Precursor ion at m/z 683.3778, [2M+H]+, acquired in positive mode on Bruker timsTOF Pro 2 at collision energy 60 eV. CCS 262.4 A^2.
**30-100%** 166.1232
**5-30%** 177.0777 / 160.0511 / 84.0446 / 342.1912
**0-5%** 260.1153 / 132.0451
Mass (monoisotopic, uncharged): 341.1852
What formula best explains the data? C18H23N5O2
Functional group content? amide; lactam; benzene ring
Canonical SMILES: Cn1nnc2cc(C(=O)NC3CC(=O)N(C4CCCCC4)C3)ccc21
